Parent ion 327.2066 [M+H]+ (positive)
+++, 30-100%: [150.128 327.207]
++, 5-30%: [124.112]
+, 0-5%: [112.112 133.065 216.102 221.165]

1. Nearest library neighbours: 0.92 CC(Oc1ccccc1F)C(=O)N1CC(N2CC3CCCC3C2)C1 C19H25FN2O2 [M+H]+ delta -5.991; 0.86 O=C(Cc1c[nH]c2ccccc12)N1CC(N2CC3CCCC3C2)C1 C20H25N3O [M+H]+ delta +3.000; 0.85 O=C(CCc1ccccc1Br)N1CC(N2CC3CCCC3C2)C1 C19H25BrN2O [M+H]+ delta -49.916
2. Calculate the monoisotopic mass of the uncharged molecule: 326.1994
3. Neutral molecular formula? C20H26N2O2
4. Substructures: amide, tertiary amine, benzene ring, pyrrolidine
5. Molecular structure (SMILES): O=C(C1CCc2ccccc2O1)N1CC(N2CC3CCCC3C2)C1
6. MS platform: Orbitrap ID-X
7. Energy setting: NCE 20
